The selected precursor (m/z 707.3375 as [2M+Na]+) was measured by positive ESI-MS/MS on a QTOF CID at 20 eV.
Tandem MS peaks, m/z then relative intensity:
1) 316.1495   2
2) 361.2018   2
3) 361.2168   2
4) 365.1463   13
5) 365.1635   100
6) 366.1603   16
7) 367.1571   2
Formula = C20H23FN2O2
Fragments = 365.1635 C20H23FN2NaO2+
